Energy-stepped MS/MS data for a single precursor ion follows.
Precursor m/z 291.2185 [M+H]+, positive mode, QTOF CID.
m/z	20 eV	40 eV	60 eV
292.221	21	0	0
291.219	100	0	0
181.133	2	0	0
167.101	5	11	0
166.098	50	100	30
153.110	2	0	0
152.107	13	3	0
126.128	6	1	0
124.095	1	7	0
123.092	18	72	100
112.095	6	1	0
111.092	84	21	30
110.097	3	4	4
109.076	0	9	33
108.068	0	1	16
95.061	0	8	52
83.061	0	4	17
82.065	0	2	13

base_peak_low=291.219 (C16H27N4O+); base_peak_high=123.092 (C7H11N2+)
MS2 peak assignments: 166.098 C8H12N3O+, 152.107 C9H14NO+, 123.092 C7H11N2+, 111.092 C6H11N2+, 109.076 C6H9N2+, 108.068 C6H8N2+, 95.061 C5H7N2+, 83.061 C4H7N2+
Molecular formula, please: C16H26N4O
Library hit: 3-cyclopropyl-N-[(3-ethyl-1-methyl-1H-pyrazol-4-yl)methyl]piperidine-1-carboxamide
What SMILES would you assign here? CCc1nn(C)cc1CNC(=O)N1CCCC(C2CC2)C1
